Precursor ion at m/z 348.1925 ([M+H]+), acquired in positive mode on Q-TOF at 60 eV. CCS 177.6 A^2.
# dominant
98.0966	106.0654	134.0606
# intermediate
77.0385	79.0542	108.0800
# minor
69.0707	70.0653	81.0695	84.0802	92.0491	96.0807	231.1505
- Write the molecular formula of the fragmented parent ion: C18H26N3O4+
- Formula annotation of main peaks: 134.0606 C8H8NO+; 106.0654 C7H8N+; 98.0966 C6H12N+; 79.0542 C6H7+; 77.0385 C6H5+
- Deduce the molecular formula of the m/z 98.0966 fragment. C6H12N+
- Loss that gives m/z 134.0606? C10H18N2O3
- So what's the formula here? C18H25N3O4
- Functional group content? carboxylic acid; amide; pyridine
- Molecular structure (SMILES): CC(=O)N(CC(=O)O)C1CCCN(C(=O)Cc2ccc(C)nc2)CC1
- Name: 2-(N-{1-[2-(6-methylpyridin-3-yl)acetyl]azepan-4-yl}acetamido)acetic acid
